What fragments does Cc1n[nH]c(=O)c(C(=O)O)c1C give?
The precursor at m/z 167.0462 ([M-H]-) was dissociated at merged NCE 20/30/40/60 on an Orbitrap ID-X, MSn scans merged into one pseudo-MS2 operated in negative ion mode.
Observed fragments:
MAJOR [30-100%]: 123.0561 | MODERATE [5-30%]: 41.0030	55.0187	167.0458
